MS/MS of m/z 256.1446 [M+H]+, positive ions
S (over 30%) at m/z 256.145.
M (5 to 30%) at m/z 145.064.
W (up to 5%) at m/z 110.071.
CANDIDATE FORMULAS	C7H19ClFN7 (-0.5 ppm), C15H17N3O (+0.6 ppm), C7H21N5O3S (+3.2 ppm), C12H18FN3O2 (-3.8 ppm)
FORMULA	C15H17N3O
FRAGMENTS	145.064 C10H9O+
SMILES	N(C(=O)c1ccc2c(c1)CCC2)c1c(C)n[nH]c1C
INSTRUMENT	Orbitrap ID-X
COLLISION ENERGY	NCE 20%
